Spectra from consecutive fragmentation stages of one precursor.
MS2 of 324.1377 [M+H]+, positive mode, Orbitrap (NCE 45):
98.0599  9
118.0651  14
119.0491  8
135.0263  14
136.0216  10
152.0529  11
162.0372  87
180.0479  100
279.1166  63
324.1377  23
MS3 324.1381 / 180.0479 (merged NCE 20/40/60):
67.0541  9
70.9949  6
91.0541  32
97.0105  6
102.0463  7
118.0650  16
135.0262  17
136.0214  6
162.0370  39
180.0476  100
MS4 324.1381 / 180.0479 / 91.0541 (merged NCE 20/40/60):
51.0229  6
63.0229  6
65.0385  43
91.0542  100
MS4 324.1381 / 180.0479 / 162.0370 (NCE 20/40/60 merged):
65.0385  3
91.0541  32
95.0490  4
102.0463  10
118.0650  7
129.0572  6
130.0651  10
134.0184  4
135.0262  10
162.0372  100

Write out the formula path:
C15H22N3O3S+, minus C6H12N2O2 gives C9H10NOS+, minus H2O gives C9H8NS+
FORMULA: C15H21N3O3S
SMILES: NC(=O)C1(O)CCN(C(=O)c2scnc2C2CCCC2)CC1
